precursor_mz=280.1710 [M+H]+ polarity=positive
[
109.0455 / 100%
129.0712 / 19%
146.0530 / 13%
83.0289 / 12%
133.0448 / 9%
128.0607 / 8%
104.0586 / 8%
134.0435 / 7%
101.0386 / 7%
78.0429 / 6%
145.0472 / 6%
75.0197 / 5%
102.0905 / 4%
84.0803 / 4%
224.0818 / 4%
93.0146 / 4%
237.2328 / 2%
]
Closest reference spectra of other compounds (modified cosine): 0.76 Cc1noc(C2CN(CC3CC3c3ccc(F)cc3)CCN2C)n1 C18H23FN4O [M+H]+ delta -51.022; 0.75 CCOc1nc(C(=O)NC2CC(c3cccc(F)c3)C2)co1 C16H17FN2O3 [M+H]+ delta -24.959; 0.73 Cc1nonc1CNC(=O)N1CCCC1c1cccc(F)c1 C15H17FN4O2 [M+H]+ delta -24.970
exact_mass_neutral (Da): 279.1635
What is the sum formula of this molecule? C16H22FNO2
PRECURSOR_FORMULA: C16H23FNO2+
Major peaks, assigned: 146.0530 C10H7F+; 133.0448 C9H6F+; 109.0455 C7H6F+
In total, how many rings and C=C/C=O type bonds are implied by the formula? 6
Which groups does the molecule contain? amide, benzene ring, aryl fluoride
Elucidated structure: CC(C)CC(=O)NC1(c2cccc(F)c2)CCOCC1
Instrument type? Bruker timsTOF Pro 2
Which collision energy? 60 eV
Collision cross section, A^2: 162.8
